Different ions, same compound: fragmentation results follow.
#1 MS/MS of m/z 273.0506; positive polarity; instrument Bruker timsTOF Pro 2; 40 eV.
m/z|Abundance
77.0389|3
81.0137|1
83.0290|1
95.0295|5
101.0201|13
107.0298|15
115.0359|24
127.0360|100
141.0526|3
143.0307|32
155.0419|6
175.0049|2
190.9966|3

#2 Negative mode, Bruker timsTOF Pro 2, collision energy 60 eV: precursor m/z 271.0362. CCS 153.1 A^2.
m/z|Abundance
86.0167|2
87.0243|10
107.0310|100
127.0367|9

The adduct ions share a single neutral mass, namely 272.0433 from 273.0506 as [M+H]+, 272.0435 from 271.0362 as [M-H]-.
{"formula": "C11H10F2N2O2S", "fragments": "from the [M+H]+ precursor, 127.0360 C7H5F2+; 115.0359 C6H5F2+; 95.0295 C6H4F+; 77.0389 C6H5+", "smiles": "C(#N)C1(NS(=O)(=O)c2cc(C)c(F)cc2F)CC1"}
